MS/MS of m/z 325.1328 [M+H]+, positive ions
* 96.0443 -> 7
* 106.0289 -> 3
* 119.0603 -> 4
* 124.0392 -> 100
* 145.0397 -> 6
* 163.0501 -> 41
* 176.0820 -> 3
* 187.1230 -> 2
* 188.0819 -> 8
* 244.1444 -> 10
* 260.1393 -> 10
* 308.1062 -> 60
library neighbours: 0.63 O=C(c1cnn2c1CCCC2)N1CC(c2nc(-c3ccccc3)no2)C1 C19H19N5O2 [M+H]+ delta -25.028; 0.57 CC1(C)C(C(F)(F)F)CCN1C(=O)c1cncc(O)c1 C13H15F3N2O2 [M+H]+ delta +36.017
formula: C14H20N4O3S
fragments: 308.1062 C14H18N3O3S+; 244.1444 C14H18N3O+; 188.0819 C10H10N3O+
groups: amide, sulfonamide, pyridine, imidazole
smiles: CC(C)CCN(C)C(=O)c1nc(S(N)(=O)=O)c2ccccn12
instrument: Orbitrap ID-X
collision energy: NCE 20%
